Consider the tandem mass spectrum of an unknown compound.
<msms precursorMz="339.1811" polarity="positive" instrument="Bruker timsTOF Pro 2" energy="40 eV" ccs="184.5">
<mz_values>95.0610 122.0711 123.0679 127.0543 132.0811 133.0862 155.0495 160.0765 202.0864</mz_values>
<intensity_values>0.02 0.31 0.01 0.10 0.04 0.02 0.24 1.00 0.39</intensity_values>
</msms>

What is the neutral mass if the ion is [M+H]+? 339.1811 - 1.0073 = 338.1738 Da.
Of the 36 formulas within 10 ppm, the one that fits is C19H22N4O2 (-1.3 ppm, RDBE 11).
Formulas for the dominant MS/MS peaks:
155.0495 C11H7O+, loss of C8H16N4O
127.0543 C10H7+, loss of C9H16N4O2
122.0711 C6H8N3+, loss of C13H15NO2
Give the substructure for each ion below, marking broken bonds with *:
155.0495 *C(=O)c1ccc2ccccc2c1
127.0543 *c1ccc2ccccc2c1
ID: c1cccc2cc(C(=O)NC(C)(C)c3noc(CN(C)C)n3)ccc12  FORMULA: C19H22N4O2
